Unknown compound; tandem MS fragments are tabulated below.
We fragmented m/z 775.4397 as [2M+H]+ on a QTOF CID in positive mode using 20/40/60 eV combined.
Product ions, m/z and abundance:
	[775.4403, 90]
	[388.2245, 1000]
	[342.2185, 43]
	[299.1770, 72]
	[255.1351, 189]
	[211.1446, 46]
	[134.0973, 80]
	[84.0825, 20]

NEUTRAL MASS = 387.2158
PRECURSOR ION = C42H59N6O8+
FRAGMENTS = 388.2245 C21H30N3O4+, 299.1770 C18H23N2O2+, 134.0973 C9H12N+
FORMULA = C21H29N3O4
RDBE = 9
GROUPS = carboxylic acid; amide; lactam; tertiary amine; benzene ring; piperidine
SMILES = c1cc(C)c(C)c(N2CC(C(=O)N3CCC(N(C)CC(=O)O)CC3)CC2=O)c1
